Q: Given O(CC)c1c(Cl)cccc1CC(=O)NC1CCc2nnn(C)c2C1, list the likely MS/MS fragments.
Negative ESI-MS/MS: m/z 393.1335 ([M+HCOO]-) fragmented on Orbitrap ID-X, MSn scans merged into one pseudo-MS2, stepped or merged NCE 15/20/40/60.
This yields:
High, >30%: m/z 44.9977; 347.1276 [C17H20ClN4O2-]
Mid, 5-30%: m/z 140.0031; 166.0065 [C8H5ClNO-]; 169.0420 [C9H10ClO-]; 301.0857 [C15H14ClN4O-]; 319.0965 [C15H16ClN4O2-]
Low, <5%: m/z 141.0112 [C7H6ClO-]; 166.9904 [C8H4ClO2-]; 235.0836; 293.0418
